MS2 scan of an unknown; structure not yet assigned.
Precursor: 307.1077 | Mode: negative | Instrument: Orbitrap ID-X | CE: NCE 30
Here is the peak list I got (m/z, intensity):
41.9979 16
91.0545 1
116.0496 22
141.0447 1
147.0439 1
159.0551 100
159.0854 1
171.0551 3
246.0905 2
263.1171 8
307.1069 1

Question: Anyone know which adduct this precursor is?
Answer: [M-H]-
Question: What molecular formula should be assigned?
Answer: C18H16N2O3
Question: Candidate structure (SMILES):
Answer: O=C(NC(Cc1ccccc1)C(=O)O)c1cc2ccccc2[nH]1
